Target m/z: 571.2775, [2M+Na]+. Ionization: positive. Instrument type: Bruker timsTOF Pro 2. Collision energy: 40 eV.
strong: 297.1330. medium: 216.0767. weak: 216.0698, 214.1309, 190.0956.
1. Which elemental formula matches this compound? C14H18N4O2
2. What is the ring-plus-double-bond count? 8
3. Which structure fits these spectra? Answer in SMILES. Cc1cnn(C2C(O)CC2NC(=O)c2[nH]ccc2C)c1
